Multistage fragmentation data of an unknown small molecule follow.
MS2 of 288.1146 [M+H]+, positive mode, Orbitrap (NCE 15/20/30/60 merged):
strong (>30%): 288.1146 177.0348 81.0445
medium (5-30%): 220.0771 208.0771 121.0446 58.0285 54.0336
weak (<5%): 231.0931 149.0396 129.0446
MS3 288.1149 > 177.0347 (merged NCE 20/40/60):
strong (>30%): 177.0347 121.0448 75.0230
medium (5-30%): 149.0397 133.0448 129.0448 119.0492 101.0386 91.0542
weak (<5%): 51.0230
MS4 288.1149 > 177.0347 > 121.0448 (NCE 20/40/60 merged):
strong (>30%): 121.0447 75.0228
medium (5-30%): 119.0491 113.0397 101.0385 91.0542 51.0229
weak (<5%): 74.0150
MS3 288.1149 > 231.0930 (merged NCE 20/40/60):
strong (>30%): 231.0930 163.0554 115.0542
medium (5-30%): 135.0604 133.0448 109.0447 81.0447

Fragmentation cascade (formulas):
C15H15FN3O2+ -(C5H9N3)-> C10H6FO2+ -(C2O2)-> C8H6F+
C15H15FN3O2+ -(C2H3NO)-> C13H12FN2O+
Which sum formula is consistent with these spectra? C15H14FN3O2. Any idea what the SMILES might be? Cc1c(C(=O)N(C)Cc2cn[nH]c2)oc2ccc(F)cc12.
